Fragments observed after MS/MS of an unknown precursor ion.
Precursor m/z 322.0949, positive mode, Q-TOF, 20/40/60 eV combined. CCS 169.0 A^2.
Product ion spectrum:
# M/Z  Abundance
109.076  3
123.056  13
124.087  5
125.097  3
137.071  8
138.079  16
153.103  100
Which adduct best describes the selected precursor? [M+H]+. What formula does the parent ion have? C11H15F3N5OS+. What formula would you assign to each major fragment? 153.103 C8H13N2O+, 137.071 C7H9N2O+, 123.056 C6H7N2O+. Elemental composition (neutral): C11H14F3N5OS. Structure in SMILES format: CCc1nn(C)c(OC)c1CNc1nnc(C(F)(F)F)s1. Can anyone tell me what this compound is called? N-[(3-ethyl-5-methoxy-1-methyl-1H-pyrazol-4-yl)methyl]-5-(trifluoromethyl)-1,3,4-thiadiazol-2-amine.
